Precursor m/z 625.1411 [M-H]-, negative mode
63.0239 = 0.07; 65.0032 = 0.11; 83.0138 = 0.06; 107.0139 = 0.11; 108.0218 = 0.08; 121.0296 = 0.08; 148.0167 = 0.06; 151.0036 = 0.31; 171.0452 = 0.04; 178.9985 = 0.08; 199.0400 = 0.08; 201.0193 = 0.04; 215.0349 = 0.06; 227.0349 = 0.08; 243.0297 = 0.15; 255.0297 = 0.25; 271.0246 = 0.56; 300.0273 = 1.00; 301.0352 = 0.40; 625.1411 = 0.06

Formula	C27H30O17
Class	Phenylpropanoids and polyketides > Flavonoids
Np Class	Shikimates and Phenylpropanoids / Flavonoids / Flavonols
Smiles	Oc1cc(O)cc2oc(-c3ccc(O)c(O)c3)c(OC3OC(COC4OC(CO)C(O)C(O)C4O)C(O)C(O)C3O)c(=O)c12
Name	Quercetin 3-gentiobioside
Reported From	Vicia faba, Vachellia tortilis and 20 more
Instrument	Orbitrap ID-X, MSn scans merged into one pseudo-MS2
Collision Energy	merged NCE 20/40/45/60
